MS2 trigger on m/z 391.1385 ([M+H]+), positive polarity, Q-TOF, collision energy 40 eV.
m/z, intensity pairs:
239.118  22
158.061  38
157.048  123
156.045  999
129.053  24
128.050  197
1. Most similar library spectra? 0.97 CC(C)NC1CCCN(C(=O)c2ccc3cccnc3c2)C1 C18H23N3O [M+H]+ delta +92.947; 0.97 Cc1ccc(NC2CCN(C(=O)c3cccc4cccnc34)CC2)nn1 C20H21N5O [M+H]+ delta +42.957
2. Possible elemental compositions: C13H23Cl2F3N6 (-0.3 ppm), C19H17F3N4O2 (+2.2 ppm), C9H15F5N10O2 (+3.2 ppm), C20H26Cl2F2O (-4.2 ppm), C10H20F6N4O5 (-6.6 ppm); 145 CHNOPSFCl formulas within 10 ppm
3. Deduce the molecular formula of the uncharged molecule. C19H17F3N4O2
4. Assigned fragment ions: 156.045 C10H6NO+; 128.050 C9H6N+
5. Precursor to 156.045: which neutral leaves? C9H12F3N3O
6. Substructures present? amide, benzene ring, pyridine, piperidine, trifluoromethyl
7. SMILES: O=C(c1cnc2ccccc2c1)N1CCCCC1c1nnc(CC(F)(F)F)o1
